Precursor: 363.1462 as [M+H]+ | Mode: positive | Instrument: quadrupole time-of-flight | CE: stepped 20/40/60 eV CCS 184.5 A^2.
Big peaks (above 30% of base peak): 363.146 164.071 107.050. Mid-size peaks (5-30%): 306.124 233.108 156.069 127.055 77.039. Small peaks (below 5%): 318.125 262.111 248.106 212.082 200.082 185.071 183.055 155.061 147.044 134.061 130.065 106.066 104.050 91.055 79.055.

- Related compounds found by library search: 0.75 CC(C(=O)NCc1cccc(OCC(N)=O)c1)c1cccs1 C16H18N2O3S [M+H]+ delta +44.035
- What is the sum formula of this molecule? C20H18N4O3
- Major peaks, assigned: 306.124 C18H16N3O2+, 164.071 C9H10NO2+, 156.069 C10H8N2+, 107.050 C7H7O+, 77.039 C6H5+
- From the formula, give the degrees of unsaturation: 14
- Propose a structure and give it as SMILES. NC(=O)COc1cccc(CNC(=O)c2cnnc(-c3ccccc3)c2)c1
